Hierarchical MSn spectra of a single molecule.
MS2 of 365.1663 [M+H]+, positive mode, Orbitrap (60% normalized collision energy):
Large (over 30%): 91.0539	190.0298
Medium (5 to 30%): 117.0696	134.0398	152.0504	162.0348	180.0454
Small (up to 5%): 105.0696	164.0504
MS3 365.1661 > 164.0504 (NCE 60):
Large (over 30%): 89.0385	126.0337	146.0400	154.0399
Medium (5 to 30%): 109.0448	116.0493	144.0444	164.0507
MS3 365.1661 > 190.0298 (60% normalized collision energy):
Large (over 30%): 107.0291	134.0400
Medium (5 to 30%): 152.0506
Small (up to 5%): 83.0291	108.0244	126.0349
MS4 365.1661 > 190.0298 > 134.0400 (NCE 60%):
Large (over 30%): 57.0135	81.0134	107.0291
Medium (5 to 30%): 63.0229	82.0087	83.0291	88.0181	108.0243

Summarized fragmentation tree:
C22H22FN2O2+ -(C13H15NO)-> C9H7FNO+
C22H22FN2O2+ -(C12H17N)-> C10H5FNO2+ -(C2O2)-> C8H5FN+
FORMULA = C22H21FN2O2
SMILES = CC1C(Cc2ccccc2)CCN1C(=O)c1cc(F)c2[nH]c(=O)ccc2c1
